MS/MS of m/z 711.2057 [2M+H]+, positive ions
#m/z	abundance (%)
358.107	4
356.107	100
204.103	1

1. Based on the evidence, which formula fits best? C18H17N3O3S
2. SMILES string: C1(=O)COC(c2nc(-c3cccs3)no2)C(c2ccccc2)N1CC
3. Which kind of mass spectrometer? Bruker timsTOF Pro 2
4. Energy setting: 20 eV
5. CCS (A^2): 255.9
